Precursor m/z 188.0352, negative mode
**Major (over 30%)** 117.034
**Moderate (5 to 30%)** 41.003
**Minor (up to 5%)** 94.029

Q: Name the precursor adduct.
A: [M-H]-
Q: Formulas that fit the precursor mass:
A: C8H9F2NS (+0.5 ppm), C10H7NO3 (-0.6 ppm), C5H8ClN5O (+3.9 ppm)
Q: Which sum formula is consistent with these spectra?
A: C10H7NO3
Q: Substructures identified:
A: carboxylic acid, benzene ring
Q: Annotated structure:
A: O=C(O)c1ocnc1-c1ccccc1
Q: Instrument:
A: Orbitrap ID-X
Q: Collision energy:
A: 60% (normalized)
